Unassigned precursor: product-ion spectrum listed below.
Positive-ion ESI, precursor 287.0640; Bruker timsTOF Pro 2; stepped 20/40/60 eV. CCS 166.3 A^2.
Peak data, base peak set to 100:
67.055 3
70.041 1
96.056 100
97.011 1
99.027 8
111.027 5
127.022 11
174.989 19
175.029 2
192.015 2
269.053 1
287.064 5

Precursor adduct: [M+H]+. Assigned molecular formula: C10H14N4O2S2. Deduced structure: Cc1cc(S(=O)(=O)NC(C)c2nc[nH]n2)sc1C.
